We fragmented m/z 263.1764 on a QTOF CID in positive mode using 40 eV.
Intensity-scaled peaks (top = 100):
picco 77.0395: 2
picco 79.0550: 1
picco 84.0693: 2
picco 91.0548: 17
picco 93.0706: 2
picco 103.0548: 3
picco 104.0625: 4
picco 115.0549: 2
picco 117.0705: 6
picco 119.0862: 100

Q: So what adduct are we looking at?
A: [M+H]+
Q: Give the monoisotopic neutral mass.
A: 262.1681
Q: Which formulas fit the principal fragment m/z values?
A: 119.0862 C9H11+, 117.0705 C9H9+, 104.0625 C8H8+, 91.0548 C7H7+
Q: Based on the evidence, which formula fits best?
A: C15H22N2O2
Q: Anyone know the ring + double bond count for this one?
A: 6
Q: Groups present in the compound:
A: carboxylic acid, tertiary amine, benzene ring, piperazine
Q: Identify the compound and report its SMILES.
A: Cc1cccc(C)c1CN1CCN(CC(=O)O)CC1
